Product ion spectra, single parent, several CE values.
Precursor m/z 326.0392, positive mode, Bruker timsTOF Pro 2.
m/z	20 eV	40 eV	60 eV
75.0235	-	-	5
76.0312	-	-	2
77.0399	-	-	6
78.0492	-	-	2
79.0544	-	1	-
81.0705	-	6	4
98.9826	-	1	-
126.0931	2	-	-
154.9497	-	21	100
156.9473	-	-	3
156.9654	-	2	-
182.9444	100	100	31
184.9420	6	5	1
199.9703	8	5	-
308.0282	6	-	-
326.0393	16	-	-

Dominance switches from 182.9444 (C7H4BrO+) to 154.9497 (C6H4Br+) across the collision energy range.
1. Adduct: [M+H]+
2. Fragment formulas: 182.9444 C7H4BrO+; 154.9497 C6H4Br+
3. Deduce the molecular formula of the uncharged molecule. C14H16BrNO3
4. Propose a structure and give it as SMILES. O=C(NC1CCC(C(=O)O)CC1)c1ccccc1Br
